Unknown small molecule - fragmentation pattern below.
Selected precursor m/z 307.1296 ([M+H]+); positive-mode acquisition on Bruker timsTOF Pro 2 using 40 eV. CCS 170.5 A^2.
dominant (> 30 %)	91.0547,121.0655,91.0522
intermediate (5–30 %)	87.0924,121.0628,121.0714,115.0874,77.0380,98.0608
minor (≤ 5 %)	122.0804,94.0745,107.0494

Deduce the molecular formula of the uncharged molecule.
C15H18N2O5
Give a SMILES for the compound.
COc1ccccc1CC(=O)N1CCN(C(=O)C(=O)O)CC1
